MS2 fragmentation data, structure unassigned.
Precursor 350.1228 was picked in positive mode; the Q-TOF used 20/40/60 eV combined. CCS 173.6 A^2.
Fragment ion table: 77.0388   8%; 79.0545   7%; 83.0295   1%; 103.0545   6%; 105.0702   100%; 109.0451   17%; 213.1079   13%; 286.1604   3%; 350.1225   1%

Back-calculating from [M+H]+, 350.1228 - 1.0073 yields a neutral mass of 349.1155 Da.
Taking C18H20FNO3S from the 80 candidates at 10 ppm (+2.1 ppm error, RDBE 9).
Annotated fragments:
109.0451 C7H6F+, loss of C11H15NO3S; fluorobenzyl
105.0702 C8H9+, loss of C10H12FNO3S
103.0545 C8H7+, loss of C10H14FNO3S
79.0545 C6H7+, loss of C12H14FNO3S
77.0388 C6H5+, loss of C12H16FNO3S; phenyl
Bond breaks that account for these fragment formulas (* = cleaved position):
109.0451 *Cc1ccccc1F
105.0702 *Cc1ccccc1C
103.0545 *Cc1ccccc1C
The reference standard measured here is N-[(2-fluorophenyl)methyl]-N-methyl-2-[(2-methylphenyl)methanesulfonyl]acetamide, C18H20FNO3S, c1ccc(F)c(CN(C)C(=O)CS(=O)(=O)Cc2ccccc2C)c1.
